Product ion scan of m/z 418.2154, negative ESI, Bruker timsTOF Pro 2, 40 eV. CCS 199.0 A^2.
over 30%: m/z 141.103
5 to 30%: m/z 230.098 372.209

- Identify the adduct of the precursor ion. [M+HCOO]-
- MONOISOTOPIC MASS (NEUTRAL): 373.2166
- Possible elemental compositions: C15H34Cl2FN5 (-0.9 ppm), C21H28FN3O2 (+1.7 ppm), C10H32N9O2PS (+9.3 ppm); 45 CHNOPSFCl formulas within 10 ppm
- Assigned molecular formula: C21H28FN3O2
- What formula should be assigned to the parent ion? C22H29FN3O4-
- Putative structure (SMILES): c12c(F)cccc1N(CC(=O)N1CCCC(NC(C)=O)C1)CC21CCCC1
